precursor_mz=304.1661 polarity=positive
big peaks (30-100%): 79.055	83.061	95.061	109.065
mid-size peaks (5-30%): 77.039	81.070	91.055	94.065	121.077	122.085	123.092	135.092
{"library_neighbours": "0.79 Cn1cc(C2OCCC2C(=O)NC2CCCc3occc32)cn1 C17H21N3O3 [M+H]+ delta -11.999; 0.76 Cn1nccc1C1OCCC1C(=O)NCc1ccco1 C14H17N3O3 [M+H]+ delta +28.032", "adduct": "[M+H]+", "candidate_formulas": "C9H21N9OS (-0.5 ppm), C16H21N3O3 (+1.8 ppm), C11H22ClN7O (+4.6 ppm), C10H23F2N3O5 (-5.8 ppm); 20 CHNOPSFCl formulas within 10 ppm", "formula": "C16H21N3O3", "fragments": "122.085 C7H10N2+; 121.077 C7H9N2+; 109.065 C7H9O+; 95.061 C5H7N2+; 94.065 C6H8N+; 83.061 C4H7N2+; 81.070 C6H9+; 79.055 C6H7+", "smiles": "Cc1ccc(C(C)NC(=O)C2CCOC2c2ccnn2C)o1", "name": "(2R,3R)-2-(1-methyl-1H-pyrazol-5-yl)-N-[1-(5-methylfuran-2-yl)ethyl]oxolane-3-carboxamide", "instrument": "Bruker timsTOF Pro 2", "collision_energy": "60 eV", "ccs": "176.2"}
